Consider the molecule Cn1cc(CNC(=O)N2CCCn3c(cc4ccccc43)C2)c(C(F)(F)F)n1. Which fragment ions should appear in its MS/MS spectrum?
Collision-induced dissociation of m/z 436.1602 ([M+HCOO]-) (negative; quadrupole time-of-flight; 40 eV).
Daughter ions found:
116.0507 <0.150> = C8H6N-; 149.0340 <0.047> = C5H4F3N2-; 157.0783 <0.062>; 185.1088 <0.119> = C12H13N2-; 204.0392 <1.000> = C7H5F3N3O-
Ion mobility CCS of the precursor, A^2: 201.0
